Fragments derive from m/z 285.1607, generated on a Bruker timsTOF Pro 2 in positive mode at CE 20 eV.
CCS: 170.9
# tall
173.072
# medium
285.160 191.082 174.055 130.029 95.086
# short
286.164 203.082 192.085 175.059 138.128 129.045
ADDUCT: [M+H]+
FORMULA: C17H20N2O2
NAME: 3-{4-oxa-1-azaspiro[5.5]undecane-1-carbonyl}benzonitrile
SMILES: N#Cc1cccc(C(=O)N2CCOCC23CCCCC3)c1
